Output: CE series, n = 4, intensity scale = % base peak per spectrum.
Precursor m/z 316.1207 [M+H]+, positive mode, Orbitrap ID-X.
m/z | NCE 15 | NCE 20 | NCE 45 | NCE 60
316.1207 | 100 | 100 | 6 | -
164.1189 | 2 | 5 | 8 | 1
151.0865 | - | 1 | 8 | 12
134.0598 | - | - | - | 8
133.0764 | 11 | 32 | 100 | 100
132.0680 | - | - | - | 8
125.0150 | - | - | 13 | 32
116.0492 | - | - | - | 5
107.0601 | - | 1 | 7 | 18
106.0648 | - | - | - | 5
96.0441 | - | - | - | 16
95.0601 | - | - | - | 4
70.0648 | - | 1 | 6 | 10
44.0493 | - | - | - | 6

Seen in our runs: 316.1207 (C17H19ClN3O+) tops the low-energy scan, 133.0764 (C8H9N2+) tops the high-energy scan.
Fragments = 133.0764 C8H9N2+; 125.0150 C7H6Cl+; 107.0601 C6H7N2+; 96.0441 C5H6NO+
Formula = C17H18ClN3O
Smiles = CN(C(=O)Cc1ccccc1Cl)C1CN(c2ccccn2)C1
